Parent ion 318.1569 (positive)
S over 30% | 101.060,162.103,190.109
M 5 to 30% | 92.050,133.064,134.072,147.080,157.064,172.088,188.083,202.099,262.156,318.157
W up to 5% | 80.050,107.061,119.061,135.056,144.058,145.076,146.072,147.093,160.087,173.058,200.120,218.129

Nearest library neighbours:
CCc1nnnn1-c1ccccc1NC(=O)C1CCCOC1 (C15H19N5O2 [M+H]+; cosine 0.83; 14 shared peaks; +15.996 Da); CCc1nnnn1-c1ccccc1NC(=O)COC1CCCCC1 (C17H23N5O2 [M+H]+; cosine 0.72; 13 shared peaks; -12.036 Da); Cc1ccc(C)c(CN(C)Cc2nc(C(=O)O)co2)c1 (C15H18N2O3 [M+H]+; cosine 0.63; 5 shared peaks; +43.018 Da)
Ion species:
[M+H]+
Enter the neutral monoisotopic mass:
317.1488
Which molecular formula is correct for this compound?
C15H19N5O3
Structure, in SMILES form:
c1ccc(-n2nnnc2CC)c(NC(=O)C2OCCOC2C)c1
Instrument:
Bruker timsTOF Pro 2
Which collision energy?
20/40/60 eV combined
CCS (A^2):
172.2
